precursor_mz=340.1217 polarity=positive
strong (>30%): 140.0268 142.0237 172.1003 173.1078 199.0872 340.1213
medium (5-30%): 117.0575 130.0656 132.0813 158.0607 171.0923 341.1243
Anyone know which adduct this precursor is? [M+H]+. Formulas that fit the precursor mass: C19H18ClN3O (+1.7 ppm), C12H21NO10 (-6.3 ppm), C22H14FN3 (-8.1 ppm); 64 CHNOPSFCl formulas within 10 ppm. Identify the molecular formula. C19H18ClN3O. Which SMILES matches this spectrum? Cc1ccc(NC(=O)c2ccc(-n3nc(C)cc3C)cc2)c(Cl)c1. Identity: N-(2-chloro-4-methylphenyl)-4-(3,5-dimethyl-1H-pyrazol-1-yl)benzamide. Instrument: Bruker timsTOF Pro 2. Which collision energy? 40 eV. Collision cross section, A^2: 191.3.
